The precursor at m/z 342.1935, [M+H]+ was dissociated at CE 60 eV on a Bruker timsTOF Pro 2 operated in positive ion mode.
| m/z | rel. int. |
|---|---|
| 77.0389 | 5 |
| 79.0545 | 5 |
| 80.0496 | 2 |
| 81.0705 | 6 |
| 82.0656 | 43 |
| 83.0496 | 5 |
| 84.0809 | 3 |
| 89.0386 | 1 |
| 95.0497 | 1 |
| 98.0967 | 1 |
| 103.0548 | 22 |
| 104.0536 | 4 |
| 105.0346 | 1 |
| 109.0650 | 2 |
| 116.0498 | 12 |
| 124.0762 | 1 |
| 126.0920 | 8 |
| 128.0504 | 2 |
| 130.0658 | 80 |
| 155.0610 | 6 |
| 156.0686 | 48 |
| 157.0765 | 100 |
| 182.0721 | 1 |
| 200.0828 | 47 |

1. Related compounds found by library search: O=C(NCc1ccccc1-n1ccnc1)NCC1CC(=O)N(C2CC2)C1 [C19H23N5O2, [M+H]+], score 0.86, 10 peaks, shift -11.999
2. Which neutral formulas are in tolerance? C12H29Cl2N7 (+0.2 ppm), C18H23N5O2 (+3.1 ppm), C14H28FNO7 (+3.6 ppm), C23H23N3 (-8.7 ppm); 30 CHNOPSFCl formulas within 10 ppm
3. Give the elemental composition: C18H23N5O2
4. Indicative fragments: 84.0809 = tetrahydropyridinium (piperidine type), 77.0389 = phenyl
5. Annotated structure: C(=O)(NCc1ccccc1-n1ccnc1)N1CCC(CC(N)=O)CC1
6. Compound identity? 4-(carbamoylmethyl)-N-{[2-(1H-imidazol-1-yl)phenyl]methyl}piperidine-1-carboxamide
